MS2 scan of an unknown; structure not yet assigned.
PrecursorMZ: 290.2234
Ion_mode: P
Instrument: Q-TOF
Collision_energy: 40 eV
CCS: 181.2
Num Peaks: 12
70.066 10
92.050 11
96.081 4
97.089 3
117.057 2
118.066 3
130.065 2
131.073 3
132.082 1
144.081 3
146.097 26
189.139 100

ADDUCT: [M+H]+
FORMULA: C17H27N3O
SMILES: C1CN(CC(=O)NC(C)CC)CCC1Cc1cccnc1
